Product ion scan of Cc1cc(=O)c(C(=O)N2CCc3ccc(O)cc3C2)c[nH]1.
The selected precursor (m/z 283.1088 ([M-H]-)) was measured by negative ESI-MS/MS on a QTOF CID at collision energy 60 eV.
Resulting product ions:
high at m/z 148.0763 [C9H10NO-], 132.0454 [C8H6NO-], 119.0499 [C8H7O-], 108.0456 [C6H6NO-].
mid at m/z 146.0612 [C9H8NO-], 133.0392 [C7H5N2O-], 107.0383 [C6H5NO-], 93.0223 [C5H3NO-].
low at m/z 151.0493, 144.0458 [C9H6NO-], 131.0349, 121.0644 [C8H9O-].
CCS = 170.3
